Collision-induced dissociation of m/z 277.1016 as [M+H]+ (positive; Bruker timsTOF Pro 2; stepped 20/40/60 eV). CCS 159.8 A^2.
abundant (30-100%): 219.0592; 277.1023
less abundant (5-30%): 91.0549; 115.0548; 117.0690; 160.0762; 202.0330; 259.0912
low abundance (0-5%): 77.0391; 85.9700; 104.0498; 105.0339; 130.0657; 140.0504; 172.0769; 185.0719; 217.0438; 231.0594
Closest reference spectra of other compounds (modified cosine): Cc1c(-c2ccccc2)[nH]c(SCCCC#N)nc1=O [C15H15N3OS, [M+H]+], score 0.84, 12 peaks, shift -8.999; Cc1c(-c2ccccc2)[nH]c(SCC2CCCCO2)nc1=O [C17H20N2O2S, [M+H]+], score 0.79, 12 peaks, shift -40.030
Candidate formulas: C19H13FO (-2.6 ppm), C14H16N2O2S (+3.9 ppm), C11H20ClF3S (+6.1 ppm), C9H16F4N2OS (+8.6 ppm); 36 CHNOPSFCl formulas within 10 ppm
Which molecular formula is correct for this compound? C14H16N2O2S
Determine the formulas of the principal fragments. 259.0912 C14H15N2OS+; 219.0592 C11H11N2OS+; 202.0330 C11H8NOS+; 185.0719 C11H9N2O+
Connectivity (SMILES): Cc1c(-c2ccccc2)[nH]c(SCCCO)nc1=O
Identify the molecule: 2-[(3-hydroxypropyl)sulfanyl]-5-methyl-6-phenyl-1,4-dihydropyrimidin-4-one
